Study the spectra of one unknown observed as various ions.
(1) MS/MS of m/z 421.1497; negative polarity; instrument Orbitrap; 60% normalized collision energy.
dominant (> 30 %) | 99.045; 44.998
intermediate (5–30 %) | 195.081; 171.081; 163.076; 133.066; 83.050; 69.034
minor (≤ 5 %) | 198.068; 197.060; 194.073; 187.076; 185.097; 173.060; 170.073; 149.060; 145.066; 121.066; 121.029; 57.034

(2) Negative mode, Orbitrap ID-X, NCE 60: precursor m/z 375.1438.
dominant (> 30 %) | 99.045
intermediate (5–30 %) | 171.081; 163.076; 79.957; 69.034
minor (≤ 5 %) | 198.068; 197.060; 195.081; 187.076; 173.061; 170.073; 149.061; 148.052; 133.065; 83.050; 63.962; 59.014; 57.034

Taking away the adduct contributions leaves 376.1515 from 421.1497 as [M+HCOO]-, 376.1511 from 375.1438 as [M-H]-.
Formula	C20H24O7
Fragments	from the [M+HCOO]- precursor, 195.081 C14H11O-; 99.045 C5H7O2-; 83.050 C5H7O-; 69.034 C4H5O-; 44.998 CHO2-
Class	Fatty acid esters
Smiles	CC(=CC)C(=O)OC1C(=C)C(=O)CC2OC2(C)CC2OC(=O)C(=C)C2C1O
